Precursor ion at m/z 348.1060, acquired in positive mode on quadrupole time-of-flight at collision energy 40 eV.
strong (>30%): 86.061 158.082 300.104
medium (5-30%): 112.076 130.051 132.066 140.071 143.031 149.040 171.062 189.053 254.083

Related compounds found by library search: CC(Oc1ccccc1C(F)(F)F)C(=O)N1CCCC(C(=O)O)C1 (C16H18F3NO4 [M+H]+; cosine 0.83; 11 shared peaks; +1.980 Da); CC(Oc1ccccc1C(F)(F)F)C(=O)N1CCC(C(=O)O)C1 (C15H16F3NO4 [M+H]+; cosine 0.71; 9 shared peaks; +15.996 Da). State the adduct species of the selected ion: [M+H]+. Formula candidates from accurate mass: C9H20F2N5O3PS (-1.5 ppm), C15H16F3NO5 (+1.9 ppm), C8H13F4N7O4 (+6.4 ppm), C21H14FNO3 (+8.5 ppm); 85 CHNOPSFCl formulas within 10 ppm. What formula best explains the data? C15H16F3NO5. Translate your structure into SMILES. CC(Oc1ccccc1C(F)(F)F)C(=O)N1CCOC(C(=O)O)C1.
